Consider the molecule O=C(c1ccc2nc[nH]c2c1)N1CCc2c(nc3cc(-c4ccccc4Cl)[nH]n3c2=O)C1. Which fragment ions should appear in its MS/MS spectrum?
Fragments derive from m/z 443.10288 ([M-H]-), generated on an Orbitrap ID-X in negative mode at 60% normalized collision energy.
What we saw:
41.99821 → 0.17 (CNO-), 117.04556 → 0.72 (C7H5N2-), 160.05130 → 0.22 (C8H6N3O-), 215.01394 → 0.08, 229.02949 → 0.10, 242.03733 → 0.55, 244.05305 → 0.34, 253.02953 → 0.15, 254.03683 → 0.11, 255.03294 → 0.13 (C14H8ClN2O-), 269.04811 → 0.10 (C15H10ClN2O-), 270.04400 → 0.15 (C14H9ClN3O-), 271.06380 → 0.46 (C15H12ClN2O-), 297.05429 → 0.19 (C15H10ClN4O-), 299.06986 → 1.00 (C15H12ClN4O-), 443.10222 → 0.11 (C23H16ClN6O2-)
